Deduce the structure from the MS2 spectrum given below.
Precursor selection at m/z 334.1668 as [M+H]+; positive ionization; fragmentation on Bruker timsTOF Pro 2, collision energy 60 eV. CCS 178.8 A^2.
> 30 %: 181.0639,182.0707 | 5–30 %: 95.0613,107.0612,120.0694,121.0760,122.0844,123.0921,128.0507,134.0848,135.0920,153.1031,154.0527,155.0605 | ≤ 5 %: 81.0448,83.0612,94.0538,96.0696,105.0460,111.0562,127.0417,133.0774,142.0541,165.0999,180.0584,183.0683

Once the [M+H]+ adduct is accounted for, M = 334.1668 - 1.0073 = 333.1595 Da.
A 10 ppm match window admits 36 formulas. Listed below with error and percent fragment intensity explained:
C19H19N5O +1.7 ppm, 100%
C16H20FN5O2 -1.7 ppm, 100%
C16H23N5OS -8.4 ppm, 100%
Candidate C19H19N5O preferred (+1.7 ppm, RDBE 13); candidates such as C16H20FN5O2 achieve the same coverage only with more heteroatom kinds.
The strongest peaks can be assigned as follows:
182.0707 C11H8N3+, loss of C8H12N2O
155.0605 C10H7N2+, loss of C9H13N3O
154.0527 C10H6N2+, loss of C9H14N3O
135.0920 C8H11N2+, loss of C11H9N3O
123.0921 C7H11N2+, loss of C12H9N3O
122.0844 C7H10N2+, loss of C12H10N3O
107.0612 C6H7N2+, loss of C13H13N3O
Which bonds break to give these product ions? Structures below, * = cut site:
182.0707 *CNc1c(C#N)cnc2ccccc12
155.0605 *c1c(C#N)cnc2ccccc12
154.0527 *c1c(C#N)cnc2ccccc12
Answer: C19H19N5O, Cn1ccnc1C1OCCC1CNc1c(C#N)cnc2ccccc12
